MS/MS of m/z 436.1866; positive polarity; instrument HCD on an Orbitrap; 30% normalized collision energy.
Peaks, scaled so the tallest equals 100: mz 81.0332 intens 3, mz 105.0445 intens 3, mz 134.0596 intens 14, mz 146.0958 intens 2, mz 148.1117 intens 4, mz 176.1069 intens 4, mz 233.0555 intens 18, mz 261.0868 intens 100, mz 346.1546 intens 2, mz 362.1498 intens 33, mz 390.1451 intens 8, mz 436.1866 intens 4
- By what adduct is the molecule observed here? [M+H]+
- Determine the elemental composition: C24H25N3O5
- Structural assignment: C(C)(C)c1ccc(NC(=O)COc2cc(=O)n(-c3ccccc3)nc2C(=O)OCC)cc1
